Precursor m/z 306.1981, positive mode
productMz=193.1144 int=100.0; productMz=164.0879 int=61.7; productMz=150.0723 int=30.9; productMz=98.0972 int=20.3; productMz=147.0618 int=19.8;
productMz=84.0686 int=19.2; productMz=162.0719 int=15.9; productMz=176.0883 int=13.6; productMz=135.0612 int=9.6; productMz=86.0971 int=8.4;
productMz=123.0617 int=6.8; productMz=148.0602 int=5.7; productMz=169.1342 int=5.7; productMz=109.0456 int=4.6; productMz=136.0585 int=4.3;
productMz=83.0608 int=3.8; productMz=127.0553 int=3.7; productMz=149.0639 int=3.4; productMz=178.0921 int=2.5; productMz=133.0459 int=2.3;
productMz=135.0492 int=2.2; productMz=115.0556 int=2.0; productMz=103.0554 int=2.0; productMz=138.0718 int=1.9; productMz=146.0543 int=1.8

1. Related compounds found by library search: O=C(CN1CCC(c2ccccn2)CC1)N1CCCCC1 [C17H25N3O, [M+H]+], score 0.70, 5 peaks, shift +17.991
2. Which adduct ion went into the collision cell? [M+H]+
3. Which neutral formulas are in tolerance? C17H24FN3O (+1.6 ppm), C15H29FNO2P (-3.8 ppm), C9H23N9O3 (-5.1 ppm), C10H21F2N9 (+6.6 ppm), C14H28FN3OS (-9.5 ppm); 13 CHNOPSFCl formulas within 10 ppm
4. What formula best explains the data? C17H24FN3O
5. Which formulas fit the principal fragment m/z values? 193.1144 C11H14FN2+, 164.0879 C10H11FN+, 150.0723 C9H9FN+, 147.0618 C10H8F+, 98.0972 C6H12N+
6. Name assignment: 2-[2-(3-fluorophenyl)piperazin-1-yl]-1-(piperidin-1-yl)ethan-1-one
7. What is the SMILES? O=C(CN1CCNCC1c1cccc(F)c1)N1CCCCC1
8. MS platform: Bruker timsTOF Pro 2
9. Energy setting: 40 eV
10. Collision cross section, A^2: 169.7
